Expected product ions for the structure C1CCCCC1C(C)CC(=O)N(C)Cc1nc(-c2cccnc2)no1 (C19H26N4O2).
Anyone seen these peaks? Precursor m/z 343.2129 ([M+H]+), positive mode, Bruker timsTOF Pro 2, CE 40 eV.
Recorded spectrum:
(83.0869 2)
(87.0563 3)
(93.0708 3)
(105.0455 100)
(107.0863 3)
(109.1021 10)
(121.0402 3)
(135.1176 9)
(148.0512 4)
(343.2139 40)
CCS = 194.8
